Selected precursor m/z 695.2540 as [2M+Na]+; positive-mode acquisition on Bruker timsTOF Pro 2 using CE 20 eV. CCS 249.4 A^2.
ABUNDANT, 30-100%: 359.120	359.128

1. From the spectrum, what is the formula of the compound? C17H16N6O2
2. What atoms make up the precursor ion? C34H32N12NaO4+
